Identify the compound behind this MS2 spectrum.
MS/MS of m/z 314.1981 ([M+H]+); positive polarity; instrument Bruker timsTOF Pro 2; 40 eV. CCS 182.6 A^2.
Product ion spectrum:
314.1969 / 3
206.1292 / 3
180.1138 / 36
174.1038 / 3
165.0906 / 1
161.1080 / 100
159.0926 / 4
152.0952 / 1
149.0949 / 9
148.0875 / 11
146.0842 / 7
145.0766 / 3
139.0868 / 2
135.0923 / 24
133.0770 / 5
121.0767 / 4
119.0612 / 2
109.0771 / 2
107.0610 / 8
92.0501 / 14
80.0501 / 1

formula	C17H23N5O
groups	methoxy, aniline nitrogen, pyridine, piperazine, pyrimidine
smiles	COCc1nc(C)cc(N2CCN(c3cc(C)ccn3)CC2)n1
